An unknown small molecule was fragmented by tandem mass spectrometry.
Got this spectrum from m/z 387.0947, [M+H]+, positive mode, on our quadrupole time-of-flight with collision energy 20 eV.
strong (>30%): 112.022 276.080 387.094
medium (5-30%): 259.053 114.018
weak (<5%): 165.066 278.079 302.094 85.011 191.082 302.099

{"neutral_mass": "386.0871", "precursor_ion": "C18H19N4O2S2+", "fragments": "276.080 C13H14N3O2S+, 259.053 C13H11N2O2S+, 112.022 C5H6NS+", "formula": "C18H18N4O2S2", "rdbe": "12", "groups": "amide; benzene ring; thiazole", "smiles": "CC(NC(=O)c1ccc(C(=O)NC(C)c2cncs2)cc1)c1cncs1"}
